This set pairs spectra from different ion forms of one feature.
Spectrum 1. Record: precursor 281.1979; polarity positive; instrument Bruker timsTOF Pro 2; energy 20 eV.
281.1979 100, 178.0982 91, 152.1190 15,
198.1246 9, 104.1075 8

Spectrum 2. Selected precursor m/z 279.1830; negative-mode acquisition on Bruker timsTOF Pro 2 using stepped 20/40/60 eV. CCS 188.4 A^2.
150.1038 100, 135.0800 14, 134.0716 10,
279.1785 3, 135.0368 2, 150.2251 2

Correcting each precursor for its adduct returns 280.1906 from 281.1979 as [M+H]+; 280.1903 from 279.1830 as [M-H]-.
{"formula": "C14H24N4O2", "fragments": "from the [M-H]- precursor, 150.1038 C8H12N3-, 134.0716 C7H8N3-", "smiles": "C(C)C(COC)NC(=O)Nc1cnc(C(C)(C)C)nc1"}
